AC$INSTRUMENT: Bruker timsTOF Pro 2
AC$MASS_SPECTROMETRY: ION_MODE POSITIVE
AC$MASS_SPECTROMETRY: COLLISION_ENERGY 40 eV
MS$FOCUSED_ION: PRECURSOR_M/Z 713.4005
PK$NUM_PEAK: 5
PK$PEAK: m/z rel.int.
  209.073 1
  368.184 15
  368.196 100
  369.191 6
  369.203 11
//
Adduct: [2M+Na]+
Neutral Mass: 345.2052
Formula: C19H27N3O3
Fragments: 368.196 C19H27N3NaO3+
Smiles: CC1CN(C(C)C(=O)Nc2ccccc2N2CCCC2=O)CC(C)O1
